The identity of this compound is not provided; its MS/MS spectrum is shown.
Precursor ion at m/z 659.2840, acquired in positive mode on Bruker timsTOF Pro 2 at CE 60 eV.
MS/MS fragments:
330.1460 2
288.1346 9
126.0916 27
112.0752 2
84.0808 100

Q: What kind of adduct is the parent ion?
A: [2M+H]+
Q: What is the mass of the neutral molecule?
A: 329.1376
Q: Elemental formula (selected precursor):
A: C34H39N6O8+
Q: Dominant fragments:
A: 288.1346 C15H18N3O3+, 126.0916 C7H12NO+, 84.0808 C5H10N+
Q: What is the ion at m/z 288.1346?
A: C15H18N3O3+
Q: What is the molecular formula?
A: C17H19N3O4
Q: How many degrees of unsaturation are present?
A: 10
Q: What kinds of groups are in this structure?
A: amide; benzene ring; pyrrolidine
Q: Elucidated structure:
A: CC(=O)N1CCC(C)(c2nc(-c3ccc4c(c3)OCCO4)no2)C1
